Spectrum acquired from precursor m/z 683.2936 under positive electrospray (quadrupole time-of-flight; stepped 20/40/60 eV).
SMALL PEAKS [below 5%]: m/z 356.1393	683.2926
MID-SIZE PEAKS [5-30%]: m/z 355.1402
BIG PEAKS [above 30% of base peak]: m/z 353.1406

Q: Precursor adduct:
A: [2M+Na]+
Q: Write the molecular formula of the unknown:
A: C17H22N4OS
